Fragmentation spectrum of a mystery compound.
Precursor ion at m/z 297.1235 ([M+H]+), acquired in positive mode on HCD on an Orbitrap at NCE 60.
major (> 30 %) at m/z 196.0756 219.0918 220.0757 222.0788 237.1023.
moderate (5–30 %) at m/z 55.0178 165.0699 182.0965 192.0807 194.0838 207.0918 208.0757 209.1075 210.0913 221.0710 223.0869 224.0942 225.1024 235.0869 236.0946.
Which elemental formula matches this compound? C17H16N2O3
Identify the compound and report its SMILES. Cc1c[nH]c(C=C2C(=O)Nc3ccccc32)c1CCC(=O)O
